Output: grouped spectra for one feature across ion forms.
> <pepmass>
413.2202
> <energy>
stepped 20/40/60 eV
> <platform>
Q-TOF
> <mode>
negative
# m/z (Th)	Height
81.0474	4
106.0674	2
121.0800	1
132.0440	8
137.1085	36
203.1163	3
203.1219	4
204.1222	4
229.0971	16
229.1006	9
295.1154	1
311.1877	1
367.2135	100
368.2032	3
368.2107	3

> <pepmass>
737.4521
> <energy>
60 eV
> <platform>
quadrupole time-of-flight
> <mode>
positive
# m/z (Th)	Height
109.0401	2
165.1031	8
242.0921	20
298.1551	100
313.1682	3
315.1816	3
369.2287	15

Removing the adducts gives 368.2220 from 413.2202 as [M+HCOO]-, 368.2224 from 737.4521 as [2M+H]+.
Formula	C21H28N4O2
Fragments	from the [M+HCOO]- precursor, 367.2135 C21H27N4O2-; 229.0971 C13H13N2O2-; 137.1085 C8H13N2-; 132.0440 C8H6NO-; 81.0474 C4H5N2-
Smiles	CCC(C)n1ncc(C(=O)Nc2cc(C(=O)NCC3CC3)ccc2C)c1C
Name	1-(butan-2-yl)-N-{5-[(cyclopropylmethyl)carbamoyl]-2-methylphenyl}-5-methyl-1H-pyrazole-4-carboxamide
